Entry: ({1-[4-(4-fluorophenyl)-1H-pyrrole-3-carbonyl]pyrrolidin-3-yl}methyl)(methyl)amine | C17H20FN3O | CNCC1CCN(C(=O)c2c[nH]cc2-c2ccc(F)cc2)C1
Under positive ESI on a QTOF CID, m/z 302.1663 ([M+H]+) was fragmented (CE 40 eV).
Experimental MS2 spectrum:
x: [84.081, 115.123, 133.045, 160.056, 188.051]
rel: [219, 299, 145, 267, 999]
ion: ["C5H10N+", "C6H15N2+", null, "C10H7FN+", "C11H7FNO+"]
